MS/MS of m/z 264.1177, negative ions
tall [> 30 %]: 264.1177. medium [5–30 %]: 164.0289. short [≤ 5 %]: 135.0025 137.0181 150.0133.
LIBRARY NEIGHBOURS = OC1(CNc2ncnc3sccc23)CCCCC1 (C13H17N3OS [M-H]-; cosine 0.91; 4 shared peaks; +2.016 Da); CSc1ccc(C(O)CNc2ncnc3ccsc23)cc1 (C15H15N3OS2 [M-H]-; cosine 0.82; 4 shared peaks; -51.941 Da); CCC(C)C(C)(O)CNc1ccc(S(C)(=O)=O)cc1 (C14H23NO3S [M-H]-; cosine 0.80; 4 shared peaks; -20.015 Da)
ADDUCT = [M-H]-
FORMULA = C13H19N3OS
FRAGMENTS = 164.0289 C7H6N3S-, 150.0133 C6H4N3S-
SMILES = CC(C)(C)CC(O)CNc1ncnc2ccsc12
INSTRUMENT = Orbitrap ID-X
COLLISION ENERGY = NCE 20
